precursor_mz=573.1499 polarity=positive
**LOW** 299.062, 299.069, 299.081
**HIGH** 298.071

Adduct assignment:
[2M+Na]+
Neutral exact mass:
275.0807
Molecular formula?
C15H9N5O
MS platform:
Bruker timsTOF Pro 2
Collision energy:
stepped 20/40/60 eV
Collision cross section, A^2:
222.0
